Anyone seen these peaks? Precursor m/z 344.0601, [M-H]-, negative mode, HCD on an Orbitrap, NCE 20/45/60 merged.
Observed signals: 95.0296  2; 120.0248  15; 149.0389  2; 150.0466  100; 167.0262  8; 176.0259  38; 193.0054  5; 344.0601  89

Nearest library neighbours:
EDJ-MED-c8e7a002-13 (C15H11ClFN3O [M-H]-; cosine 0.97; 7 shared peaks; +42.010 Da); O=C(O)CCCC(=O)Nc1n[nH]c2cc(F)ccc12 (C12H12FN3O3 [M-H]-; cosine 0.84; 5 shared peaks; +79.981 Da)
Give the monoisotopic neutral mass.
345.0680
Identify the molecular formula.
C17H13ClFN3O2
The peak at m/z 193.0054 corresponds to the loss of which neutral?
C7H6FN3
Detected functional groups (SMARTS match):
amide, benzene ring, pyrazole, aryl fluoride, aryl chloride
Structure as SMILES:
O=C(Nc1n[nH]c2ccc(F)cc12)C1CCOc2ccc(Cl)cc21
